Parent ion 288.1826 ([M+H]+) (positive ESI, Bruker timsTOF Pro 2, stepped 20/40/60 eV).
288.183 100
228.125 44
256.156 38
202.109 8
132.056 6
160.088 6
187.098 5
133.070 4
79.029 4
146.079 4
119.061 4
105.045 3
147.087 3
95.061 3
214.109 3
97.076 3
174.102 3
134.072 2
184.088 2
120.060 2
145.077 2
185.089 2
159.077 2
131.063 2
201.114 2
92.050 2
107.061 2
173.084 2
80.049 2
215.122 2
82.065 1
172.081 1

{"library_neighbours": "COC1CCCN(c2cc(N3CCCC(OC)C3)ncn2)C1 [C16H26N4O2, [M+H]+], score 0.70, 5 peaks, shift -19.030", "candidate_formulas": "C15H21N5O (+2.5 ppm), C15H29NS2 (+4.1 ppm), C14H25NO5 (+7.1 ppm); 10 CHNOPSFCl formulas within 10 ppm", "formula": "C15H21N5O", "fragments": "256.156 C14H18N5+; 228.125 C12H14N5+; 202.109 C10H12N5+; 187.098 C10H11N4+; 160.088 C9H10N3+; 132.056 C7H6N3+; 119.061 C7H7N2+; 79.029 C4H3N2+", "smiles": "C1C(OC)CCCN1c1ccc(-n2nc(C)cc2C)nn1", "name": "3-(3,5-dimethyl-1H-pyrazol-1-yl)-6-(3-methoxypiperidin-1-yl)pyridazine"}
